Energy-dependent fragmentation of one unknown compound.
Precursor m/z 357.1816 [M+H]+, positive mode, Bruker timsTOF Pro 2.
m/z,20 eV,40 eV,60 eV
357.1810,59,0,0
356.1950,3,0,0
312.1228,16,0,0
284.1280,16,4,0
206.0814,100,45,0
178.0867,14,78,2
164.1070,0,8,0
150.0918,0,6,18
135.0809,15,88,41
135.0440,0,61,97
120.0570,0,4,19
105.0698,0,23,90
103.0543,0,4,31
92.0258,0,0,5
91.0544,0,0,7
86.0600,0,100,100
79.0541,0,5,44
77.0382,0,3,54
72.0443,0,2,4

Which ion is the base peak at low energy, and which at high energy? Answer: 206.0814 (C11H12NO3+) and 86.0600 (C4H8NO+), respectively.
Q: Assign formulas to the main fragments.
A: 312.1228 C18H18NO4+, 284.1280 C17H18NO3+, 206.0814 C11H12NO3+, 178.0867 C10H12NO2+, 150.0918 C9H12NO+, 135.0809 C9H11O+, 135.0440 C8H7O2+, 120.0570 C8H8O+
Q: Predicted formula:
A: C20H24N2O4
Q: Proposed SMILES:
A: c1cccc(CCNC(=O)c2ccccc2OCC(=O)N(C)C)c1OC
